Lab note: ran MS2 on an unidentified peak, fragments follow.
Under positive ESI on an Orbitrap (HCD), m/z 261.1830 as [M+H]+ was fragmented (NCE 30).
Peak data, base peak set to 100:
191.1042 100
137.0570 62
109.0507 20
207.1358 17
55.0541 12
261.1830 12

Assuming [M+H]+, what neutral mass results? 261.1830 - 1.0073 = 260.1757 Da.
Within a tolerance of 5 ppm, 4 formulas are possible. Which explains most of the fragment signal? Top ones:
C10H21FN6O -1.4 ppm, 6%
C15H23F3 +2.1 ppm, 90%
C13H20N6 +3.0 ppm, 100%
C12H25ClN4 -4.0 ppm, 6%
Note: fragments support C13H20N6 best. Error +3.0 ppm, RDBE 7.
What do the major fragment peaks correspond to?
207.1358 C9H15N6+, loss of C4H6
191.1042 C8H11N6+, loss of C5H10
137.0570 C4H5N6+, loss of C9H16
55.0541 C4H7+, loss of C9H14N6
Candidate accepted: CCC(CC)Nc1ncnc2c1nnn2CC1CC1, C13H20N6.
